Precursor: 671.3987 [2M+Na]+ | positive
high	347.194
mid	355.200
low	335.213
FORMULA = C17H28N2O4
INSTRUMENT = Bruker timsTOF Pro 2
COLLISION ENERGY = 20/40/60 eV combined
CCS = 254.4
